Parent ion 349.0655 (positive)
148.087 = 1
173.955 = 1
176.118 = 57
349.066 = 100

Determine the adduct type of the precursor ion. [M+H]+
Which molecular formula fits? C15H17BrN4O
Give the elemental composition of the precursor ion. C15H18BrN4O+
Annotate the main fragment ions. 176.118 C10H14N3+
SMILES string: Brc1cnccc1OC1CCN(c2ncnc(C)c2C)C1
MS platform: Orbitrap ID-X
CE: 20% (normalized)
